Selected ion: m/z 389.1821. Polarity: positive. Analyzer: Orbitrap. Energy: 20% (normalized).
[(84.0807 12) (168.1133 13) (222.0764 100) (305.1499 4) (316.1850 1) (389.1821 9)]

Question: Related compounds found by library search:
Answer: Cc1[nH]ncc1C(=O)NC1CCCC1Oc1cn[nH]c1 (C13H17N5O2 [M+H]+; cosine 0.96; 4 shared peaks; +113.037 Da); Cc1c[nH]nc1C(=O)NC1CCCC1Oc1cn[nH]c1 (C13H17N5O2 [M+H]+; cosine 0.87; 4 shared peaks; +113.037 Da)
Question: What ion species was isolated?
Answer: [M+H]+
Question: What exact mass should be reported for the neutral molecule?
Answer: 388.1747
Question: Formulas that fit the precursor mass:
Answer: C19H24N4O5 (+0.4 ppm), C13H25N8O4P (+3.1 ppm), C16H31ClF2N2O2S (-3.8 ppm); 49 CHNOPSFCl formulas within 5 ppm
Question: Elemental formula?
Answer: C19H24N4O5
Question: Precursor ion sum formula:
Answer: C19H25N4O5+
Question: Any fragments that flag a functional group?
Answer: 84.0807 = tetrahydropyridinium (piperidine type)
Question: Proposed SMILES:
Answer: C1CC2OC1C1C(=O)N(CCC(=O)N3CCCCC3c3nc(C)no3)C(=O)C21
